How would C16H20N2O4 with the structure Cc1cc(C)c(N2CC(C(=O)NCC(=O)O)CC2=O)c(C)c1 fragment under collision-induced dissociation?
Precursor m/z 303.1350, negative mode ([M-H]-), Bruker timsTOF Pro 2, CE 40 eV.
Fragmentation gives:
#m/z  Height
200.109  3
184.112  3
170.099  3
160.078  3
158.097  8
134.097  31
124.041  34
112.041  100
98.062  8
94.029  3
84.045  27
74.024  11
